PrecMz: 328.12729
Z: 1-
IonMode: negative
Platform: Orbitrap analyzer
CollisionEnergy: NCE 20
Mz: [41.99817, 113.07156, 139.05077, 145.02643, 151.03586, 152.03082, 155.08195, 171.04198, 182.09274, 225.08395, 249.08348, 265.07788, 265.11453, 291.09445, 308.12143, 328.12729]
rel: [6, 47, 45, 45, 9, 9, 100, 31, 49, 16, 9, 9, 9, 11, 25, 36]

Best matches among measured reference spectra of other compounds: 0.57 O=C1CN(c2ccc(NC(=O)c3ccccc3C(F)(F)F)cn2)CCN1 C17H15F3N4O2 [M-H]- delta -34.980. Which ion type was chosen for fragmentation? [M-H]-. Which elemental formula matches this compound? C15H18F3N3O2. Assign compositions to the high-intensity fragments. 308.12143 C15H16F2N3O2-; 225.08395 C11H11F2N2O-; 182.09274 C8H12N3O2-; 171.04198 C9H6F3-; 155.08195 C7H11N2O2-; 145.02643 C7H4F3-; 139.05077 C6H7N2O2-; 113.07156 C5H9N2O-. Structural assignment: NC(CC(=O)NCC(=O)NC1CC1)Cc1cc(F)c(F)cc1F.
